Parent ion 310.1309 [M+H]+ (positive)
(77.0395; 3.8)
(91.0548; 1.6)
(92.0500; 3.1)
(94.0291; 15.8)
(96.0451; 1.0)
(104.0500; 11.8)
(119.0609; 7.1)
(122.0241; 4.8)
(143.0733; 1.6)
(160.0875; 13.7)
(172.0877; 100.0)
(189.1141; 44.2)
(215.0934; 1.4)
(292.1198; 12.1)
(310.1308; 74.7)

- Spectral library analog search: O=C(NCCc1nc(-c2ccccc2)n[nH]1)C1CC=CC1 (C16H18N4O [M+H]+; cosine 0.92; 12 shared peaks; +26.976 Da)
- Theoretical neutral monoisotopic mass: 309.1226
- Possible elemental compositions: C16H15N5O2 (+3.4 ppm), C11H16ClN9 (+6.2 ppm), C13H19N5O2S (-7.5 ppm); 32 CHNOPSFCl formulas within 10 ppm
- So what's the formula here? C16H15N5O2
- Formula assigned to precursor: C16H16N5O2+
- Hallmark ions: 77.0395 = phenyl
- Structure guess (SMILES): O=C(NCCc1nc(-c2ccccc2)n[nH]1)c1ncccc1O
- MS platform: Bruker timsTOF Pro 2
- Which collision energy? stepped 20/40/60 eV
- Collision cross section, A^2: 171.4
